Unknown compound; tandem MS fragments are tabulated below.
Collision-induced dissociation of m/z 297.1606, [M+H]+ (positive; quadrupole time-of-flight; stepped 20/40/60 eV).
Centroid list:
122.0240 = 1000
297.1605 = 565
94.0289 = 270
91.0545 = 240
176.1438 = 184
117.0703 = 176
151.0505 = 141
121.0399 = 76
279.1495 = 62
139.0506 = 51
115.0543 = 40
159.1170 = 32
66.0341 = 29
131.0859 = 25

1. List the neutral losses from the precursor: H2O (water) to 279.1495
2. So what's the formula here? C18H20N2O2
3. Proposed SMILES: O=C(c1cccnc1O)N1CCCC1CCc1ccccc1
